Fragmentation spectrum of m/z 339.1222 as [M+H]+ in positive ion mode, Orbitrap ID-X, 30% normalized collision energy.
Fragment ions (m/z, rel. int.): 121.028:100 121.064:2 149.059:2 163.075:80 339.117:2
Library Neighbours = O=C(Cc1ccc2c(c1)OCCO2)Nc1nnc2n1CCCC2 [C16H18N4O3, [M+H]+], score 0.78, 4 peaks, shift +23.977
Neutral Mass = 338.1154
Formula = C20H18O5
Smiles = Cc1cc(=O)oc2cc(OC(=O)c3ccc(OC(C)C)cc3)ccc12
